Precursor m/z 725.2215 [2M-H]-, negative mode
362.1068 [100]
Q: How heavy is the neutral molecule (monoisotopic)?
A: 363.1140
Q: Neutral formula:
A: C18H21NO5S
Q: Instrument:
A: Bruker timsTOF Pro 2
Q: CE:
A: 20 eV
Q: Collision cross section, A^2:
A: 254.3
